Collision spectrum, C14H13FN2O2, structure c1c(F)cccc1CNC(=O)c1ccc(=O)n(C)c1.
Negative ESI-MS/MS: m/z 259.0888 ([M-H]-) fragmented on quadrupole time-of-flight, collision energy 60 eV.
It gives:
data = [(95.0304,100,"C6H4F-"),(107.0384,99),(75.0239,60,"C6H3-"),(80.0512,33),(93.0221,7,"C5H3NO-"),(81.0337,7),(82.0274,7),(138.0608,5),(201.0473,5),(106.0320,4),(175.0402,4),(100.0180,3,"C7H2N-"),(102.0333,3,"C7H4N-"),(89.0392,3,"C7H5-")]
